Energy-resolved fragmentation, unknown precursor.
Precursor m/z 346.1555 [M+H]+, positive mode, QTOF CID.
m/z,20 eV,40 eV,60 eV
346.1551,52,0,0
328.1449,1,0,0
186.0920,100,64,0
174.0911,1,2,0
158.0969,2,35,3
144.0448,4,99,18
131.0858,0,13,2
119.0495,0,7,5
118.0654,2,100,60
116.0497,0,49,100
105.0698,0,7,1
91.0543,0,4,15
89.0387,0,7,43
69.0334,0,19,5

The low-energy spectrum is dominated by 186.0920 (C12H12NO+), the high-energy spectrum by 116.0497 (C8H6N+).
{"fragments": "186.0920 C12H12NO+, 158.0969 C11H12N+, 144.0448 C9H6NO+, 118.0654 C8H8N+, 116.0497 C8H6N+, 91.0543 C7H7+, 89.0387 C7H5+", "formula": "C21H19N3O2", "smiles": "Cc1ccc(-c2nc(CCNC(=O)c3cc(C#N)ccc3C)co2)cc1"}
